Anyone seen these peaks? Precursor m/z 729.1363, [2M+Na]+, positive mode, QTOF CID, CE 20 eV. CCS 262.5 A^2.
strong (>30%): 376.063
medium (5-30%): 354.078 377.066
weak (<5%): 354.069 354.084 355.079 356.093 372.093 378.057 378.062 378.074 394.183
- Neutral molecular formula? C16H16FNO5S
